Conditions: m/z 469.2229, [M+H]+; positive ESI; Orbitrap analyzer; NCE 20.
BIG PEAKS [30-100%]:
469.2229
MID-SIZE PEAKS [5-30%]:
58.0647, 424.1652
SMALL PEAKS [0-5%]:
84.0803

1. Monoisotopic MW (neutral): 468.2161
2. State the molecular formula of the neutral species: C28H28N4O3
3. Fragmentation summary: 424.1652 C26H22N3O3+; 58.0647 C3H8N+
4. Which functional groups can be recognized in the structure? imide, tertiary amine, benzene ring, indole
5. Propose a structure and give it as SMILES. CN(C)CC1CCn2cc(c3ccccc32)C2=C(C(=O)NC2=O)c2cn(c3ccccc23)CCO1
6. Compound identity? Ruboxistaurin
